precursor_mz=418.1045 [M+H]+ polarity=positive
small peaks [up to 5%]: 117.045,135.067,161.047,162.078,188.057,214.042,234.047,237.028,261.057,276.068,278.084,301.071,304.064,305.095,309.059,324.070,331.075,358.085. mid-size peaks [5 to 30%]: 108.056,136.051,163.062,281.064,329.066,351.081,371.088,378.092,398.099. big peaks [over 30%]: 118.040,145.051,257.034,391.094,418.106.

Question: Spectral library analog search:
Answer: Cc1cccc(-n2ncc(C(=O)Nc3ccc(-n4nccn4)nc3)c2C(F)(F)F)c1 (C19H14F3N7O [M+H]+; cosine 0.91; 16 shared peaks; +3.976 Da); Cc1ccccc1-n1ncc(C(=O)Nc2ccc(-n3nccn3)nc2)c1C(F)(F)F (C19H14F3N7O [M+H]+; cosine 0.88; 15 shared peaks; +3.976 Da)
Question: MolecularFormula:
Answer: C18H11F4N7O
Question: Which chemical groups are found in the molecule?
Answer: amide; benzene ring; pyridine; pyrazole; trifluoromethyl; aryl fluoride
Question: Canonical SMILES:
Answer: O=C(Nc1ccc(-n2nccn2)nc1)c1cnn(-c2ccccc2F)c1C(F)(F)F
Question: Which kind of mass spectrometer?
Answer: Bruker timsTOF Pro 2
Question: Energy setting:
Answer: 40 eV
Question: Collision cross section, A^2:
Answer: 190.4
